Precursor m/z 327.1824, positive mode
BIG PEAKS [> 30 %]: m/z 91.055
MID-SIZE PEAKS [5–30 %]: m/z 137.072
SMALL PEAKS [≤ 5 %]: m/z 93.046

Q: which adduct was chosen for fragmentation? [M+H]+
Monoisotopic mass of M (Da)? 326.1743
Molecular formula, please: C18H22N4O2
Interpreted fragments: 91.055 C7H7+
Peaks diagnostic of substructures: 91.055 = benzyl/tropylium
Annotated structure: CCC(NC(=O)c1cc(N2CCOCC2)ncn1)c1ccccc1
Instrument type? Bruker timsTOF Pro 2
Which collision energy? 60 eV
CCS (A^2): 185.3
